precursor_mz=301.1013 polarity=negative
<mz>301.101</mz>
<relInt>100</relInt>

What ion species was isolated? [M-H]-
MolecularFormula: C16H18N2O2S
Which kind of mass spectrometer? Orbitrap ID-X
Collision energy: NCE 20%
